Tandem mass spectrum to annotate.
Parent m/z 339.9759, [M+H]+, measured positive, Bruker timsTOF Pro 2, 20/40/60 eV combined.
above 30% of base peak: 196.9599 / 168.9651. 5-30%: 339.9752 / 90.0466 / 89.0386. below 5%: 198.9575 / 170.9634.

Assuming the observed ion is [M+H]+, M is 339.9759 - 1.0073 = 338.9686 Da.
Allowing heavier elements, C12H10BrN3O2S fits at +2.7 ppm (RDBE 9).
Going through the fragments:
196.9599 C8H6BrO+, loss of C4H5N3OS
168.9651 C7H6Br+, loss of C5H5N3O2S
90.0466 C7H6+, loss of C5H5BrN3O2S
89.0386 C7H5+, loss of C5H6BrN3O2S
Candidate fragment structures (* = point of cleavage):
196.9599 *C(=O)c1cc(C)cc(Br)c1
168.9651 *c1cc(C)cc(Br)c1
90.0466 *c1cc(*)cc(C)c1
89.0386 *c1cc(*)cc(C)c1
Answer: C12H10BrN3O2S, Cc1cc(Br)cc(C(=O)Nc2ncc(C(N)=O)s2)c1
